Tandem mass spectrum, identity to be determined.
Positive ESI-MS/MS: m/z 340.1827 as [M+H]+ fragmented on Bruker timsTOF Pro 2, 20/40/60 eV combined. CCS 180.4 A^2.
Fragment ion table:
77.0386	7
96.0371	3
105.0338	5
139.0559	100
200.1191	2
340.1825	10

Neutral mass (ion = [M+H]+): 340.1827 - 1.0073 = 339.1754 Da.
There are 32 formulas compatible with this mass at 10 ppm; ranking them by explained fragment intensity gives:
C17H23F2N3O2 -1.2 ppm, 100%
C20H22FN3O +2.2 ppm, 100%
C10H23F2N9S -3.2 ppm, 100%
C13H19F2N9 +6.7 ppm, 100%
Coverage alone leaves C20H22FN3O and C13H19F2N9 tied. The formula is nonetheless C20H22FN3O (+2.2 ppm, RDBE 11).
Product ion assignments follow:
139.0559 C8H8FO+, loss of C12H15N3
105.0338 C7H5O+, loss of C13H18FN3
77.0386 C6H5+, loss of C14H18FN3O; phenyl
For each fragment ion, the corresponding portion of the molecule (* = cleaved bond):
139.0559 *Cc1ccc(OC)c(F)c1
105.0338 *c1ccc(OC)c(*)c1
77.0386 *c1ccccc1*
Record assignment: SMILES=COc1ccc(CN2CCN(Cc3ccccc3C#N)CC2)cc1F; formula=C20H22FN3O
